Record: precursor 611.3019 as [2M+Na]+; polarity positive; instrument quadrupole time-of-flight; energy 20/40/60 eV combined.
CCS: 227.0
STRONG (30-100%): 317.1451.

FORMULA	C13H21F3N2O2
RDBE	3
